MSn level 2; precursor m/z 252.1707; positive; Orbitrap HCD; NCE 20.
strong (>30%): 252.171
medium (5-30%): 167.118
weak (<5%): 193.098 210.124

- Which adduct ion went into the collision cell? [M+H]+
- Elemental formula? C13H21N3O2
- Formula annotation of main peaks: 210.124 C10H16N3O2+
